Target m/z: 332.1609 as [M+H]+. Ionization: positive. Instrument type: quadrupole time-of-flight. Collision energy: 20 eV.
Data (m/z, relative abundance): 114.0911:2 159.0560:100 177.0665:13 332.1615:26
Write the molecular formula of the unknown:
C17H21N3O4
SMILES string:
Cn1cnc2cc(C(=O)N(CCC(=O)O)CC3CCCO3)ccc21
